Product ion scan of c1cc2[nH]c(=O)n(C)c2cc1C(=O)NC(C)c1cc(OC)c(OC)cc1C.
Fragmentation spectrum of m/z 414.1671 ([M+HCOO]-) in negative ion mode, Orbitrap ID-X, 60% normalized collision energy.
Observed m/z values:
41.9983 30 CNO-
123.0453 12
132.0331 6 C7H4N2O-
135.0202 8
146.0488 100 C8H6N2O-
147.0566 37 C8H7N2O-
149.0357 30
149.0485 6
162.0437 7 C8H6N2O2-
163.0152 7
164.0719 57
189.0547 10
190.0625 25 C9H8N3O2-
216.0781 5 C11H10N3O2-
338.1156 8 C18H16N3O4-
352.1313 5 C19H18N3O4-
